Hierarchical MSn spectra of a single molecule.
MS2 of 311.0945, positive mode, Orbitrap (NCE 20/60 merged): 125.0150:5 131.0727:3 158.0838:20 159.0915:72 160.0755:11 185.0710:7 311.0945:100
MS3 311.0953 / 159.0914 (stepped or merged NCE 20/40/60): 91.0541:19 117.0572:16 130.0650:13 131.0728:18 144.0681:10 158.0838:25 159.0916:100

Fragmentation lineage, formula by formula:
C18H16ClN2O+, minus C8H5ClO gives C10H11N2+
- which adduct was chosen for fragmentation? [M+H]+
- Which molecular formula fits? C18H15ClN2O
- In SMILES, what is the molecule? Cc1ccc2c(NC(=O)Cc3ccc(Cl)cc3)cccc2n1
